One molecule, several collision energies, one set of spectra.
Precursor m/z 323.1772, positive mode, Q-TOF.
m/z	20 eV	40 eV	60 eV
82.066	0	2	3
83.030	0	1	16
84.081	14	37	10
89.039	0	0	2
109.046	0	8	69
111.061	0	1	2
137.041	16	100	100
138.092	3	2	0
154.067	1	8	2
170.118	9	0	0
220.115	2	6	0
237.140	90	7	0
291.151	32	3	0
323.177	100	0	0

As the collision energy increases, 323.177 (C17H24FN2O3+) gives way to 137.041 (C8H6FO+) as the dominant ion.
adduct	[M+H]+
fragments	291.151 C16H20FN2O2+, 237.140 C13H18FN2O+, 137.041 C8H6FO+, 109.046 C7H6F+, 84.081 C5H10N+
formula	C17H23FN2O3
smiles	COCCC(=O)N1CCC(NC(=O)c2cc(C)ccc2F)CC1
name	2-fluoro-N-[1-(3-methoxypropanoyl)piperidin-4-yl]-5-methylbenzamide
